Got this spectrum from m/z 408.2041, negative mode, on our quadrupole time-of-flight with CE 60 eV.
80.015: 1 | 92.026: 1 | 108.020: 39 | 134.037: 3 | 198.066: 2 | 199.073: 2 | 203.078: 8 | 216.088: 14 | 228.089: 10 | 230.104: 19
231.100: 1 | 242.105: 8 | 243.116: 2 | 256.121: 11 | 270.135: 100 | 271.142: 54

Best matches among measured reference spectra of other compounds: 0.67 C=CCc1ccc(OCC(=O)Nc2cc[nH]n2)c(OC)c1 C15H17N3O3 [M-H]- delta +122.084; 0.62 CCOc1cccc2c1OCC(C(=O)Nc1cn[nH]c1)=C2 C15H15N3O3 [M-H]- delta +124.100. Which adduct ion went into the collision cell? [M+HCOO]-. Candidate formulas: C21H25N5O (0.0 ppm), C20H29NO5 (+3.6 ppm), C21H30FNOS (+7.4 ppm); 31 CHNOPSFCl formulas within 10 ppm. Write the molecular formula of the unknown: C21H25N5O. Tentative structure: Cn1cc(C(=O)Nc2cnn(Cc3ccccc3)c2)c(C2CCCCC2)n1.
